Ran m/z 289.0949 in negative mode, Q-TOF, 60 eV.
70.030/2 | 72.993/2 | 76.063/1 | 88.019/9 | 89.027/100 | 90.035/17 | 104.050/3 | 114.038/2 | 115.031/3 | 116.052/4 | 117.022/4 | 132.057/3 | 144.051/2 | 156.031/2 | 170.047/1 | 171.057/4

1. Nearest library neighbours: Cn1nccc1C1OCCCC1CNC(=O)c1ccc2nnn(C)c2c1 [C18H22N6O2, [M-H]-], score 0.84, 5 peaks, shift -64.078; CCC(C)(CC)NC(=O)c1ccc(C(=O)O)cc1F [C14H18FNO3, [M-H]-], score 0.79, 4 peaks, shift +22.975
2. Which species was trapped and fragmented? [M-H]-
3. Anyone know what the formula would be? C13H14N4O4
4. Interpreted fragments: 132.057 C7H6N3-; 115.031 C7H3N2-
5. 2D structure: Cn1nnc2cc(C(=O)NC3CCOC3C(=O)O)ccc21
6. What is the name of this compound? rac-(2R,3S)-3-(1-methyl-1H-1,2,3-benzotriazole-5-amido)oxolane-2-carboxylic acid
